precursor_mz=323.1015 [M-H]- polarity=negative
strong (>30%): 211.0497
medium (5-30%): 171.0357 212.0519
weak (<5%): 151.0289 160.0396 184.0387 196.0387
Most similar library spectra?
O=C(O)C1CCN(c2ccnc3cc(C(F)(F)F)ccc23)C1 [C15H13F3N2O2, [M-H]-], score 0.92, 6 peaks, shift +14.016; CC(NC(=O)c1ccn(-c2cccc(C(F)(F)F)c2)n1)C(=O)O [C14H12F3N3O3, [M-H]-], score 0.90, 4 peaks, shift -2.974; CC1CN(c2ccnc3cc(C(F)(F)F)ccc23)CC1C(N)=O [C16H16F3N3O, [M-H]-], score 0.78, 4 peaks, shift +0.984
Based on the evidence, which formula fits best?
C16H15F3N2O2
Any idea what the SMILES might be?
CC1(C(=O)O)CCN(c2ccnc3cc(C(F)(F)F)ccc23)C1
Instrument:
Bruker timsTOF Pro 2
Collision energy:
60 eV
Collision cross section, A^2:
175.5
